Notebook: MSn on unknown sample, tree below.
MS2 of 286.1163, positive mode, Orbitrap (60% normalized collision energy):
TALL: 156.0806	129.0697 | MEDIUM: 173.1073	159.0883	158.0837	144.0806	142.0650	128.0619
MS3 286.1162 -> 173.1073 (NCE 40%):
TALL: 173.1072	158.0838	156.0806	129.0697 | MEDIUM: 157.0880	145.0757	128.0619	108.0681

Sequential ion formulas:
C13H15F3N3O+ -(C2H2F3NO)-> C11H13N2+
{"adduct": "[M+H]+", "formula": "C13H14F3N3O", "smiles": "c1(N)cc2c(cc1N)C1CC2CN(C(=O)C(F)(F)F)C1"}
